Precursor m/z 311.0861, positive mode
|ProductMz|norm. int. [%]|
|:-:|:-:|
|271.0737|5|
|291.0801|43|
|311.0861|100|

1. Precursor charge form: [M+H]+
2. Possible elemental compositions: C14H15FN2O3S (+0.3 ppm), C12H9F3N6O (-0.5 ppm), C6H17ClF2N6O2S (-0.7 ppm), C11H16F2N2O4S (-3.4 ppm), C9H10F4N6O2 (-4.2 ppm); 34 CHNOPSFCl formulas within 5 ppm
3. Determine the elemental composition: C12H9F3N6O
4. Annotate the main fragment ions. 291.0801 C12H9F2N6O+, 271.0737 C12H8FN6O+
5. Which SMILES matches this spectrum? Cn1cc(NC(=O)c2ccc3nncn3c2)c(C(F)(F)F)n1
6. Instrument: Orbitrap ID-X
7. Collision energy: 20% (normalized)
